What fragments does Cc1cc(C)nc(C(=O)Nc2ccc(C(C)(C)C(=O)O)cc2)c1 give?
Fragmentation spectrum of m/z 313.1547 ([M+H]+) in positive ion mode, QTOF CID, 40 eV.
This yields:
77.0395|9
79.0554|12
106.0659|100
117.0706|2
118.0785|4
124.0766|5
134.0975|10
250.1471|6
280.1217|4
295.1451|39
CCS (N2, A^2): 184.6
